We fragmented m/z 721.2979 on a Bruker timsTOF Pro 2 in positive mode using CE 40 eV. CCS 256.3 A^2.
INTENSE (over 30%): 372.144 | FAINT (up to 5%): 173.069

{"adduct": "[2M+Na]+", "formula": "C19H19N5O2", "fragments": "372.144 C19H19N5NaO2+", "groups": "amide, urea, benzene ring, pyrazole", "smiles": "c1(-n2cc(C)c(NC(=O)Nc3ccc(NC(C)=O)cc3)n2)ccccc1", "name": "N-(4-{[(4-methyl-1-phenyl-1H-pyrazol-3-yl)carbamoyl]amino}phenyl)acetamide"}
